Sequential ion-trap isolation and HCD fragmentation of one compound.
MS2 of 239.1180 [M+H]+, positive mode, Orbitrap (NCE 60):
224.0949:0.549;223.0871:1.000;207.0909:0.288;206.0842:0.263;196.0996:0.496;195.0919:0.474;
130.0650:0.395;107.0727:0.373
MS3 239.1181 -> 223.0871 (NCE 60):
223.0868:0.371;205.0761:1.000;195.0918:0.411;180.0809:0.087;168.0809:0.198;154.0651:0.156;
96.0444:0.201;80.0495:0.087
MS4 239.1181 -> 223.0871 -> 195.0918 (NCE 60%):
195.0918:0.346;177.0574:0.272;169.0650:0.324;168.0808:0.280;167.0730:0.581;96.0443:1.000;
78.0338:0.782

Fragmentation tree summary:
C15H15N2O+ -(CH4)-> C14H11N2O+ -(CO)-> C13H11N2+
Formula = C15H14N2O
Class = Indoles and derivatives / Indolines
Smiles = Cc1cc(C)c(C=C2C(=O)Nc3ccccc32)[nH]1
Name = Semaxanib
